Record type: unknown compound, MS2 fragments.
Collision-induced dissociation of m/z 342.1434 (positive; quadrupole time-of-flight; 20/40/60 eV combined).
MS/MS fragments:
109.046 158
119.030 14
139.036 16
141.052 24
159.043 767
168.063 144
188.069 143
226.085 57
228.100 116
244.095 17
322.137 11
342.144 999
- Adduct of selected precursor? [M+H]+
- Top-ranked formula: C16H18F3N3O2
- Propose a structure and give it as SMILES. Cn1cc(OC2CN(Cc3ccccc3C(F)(F)F)CC2O)cn1
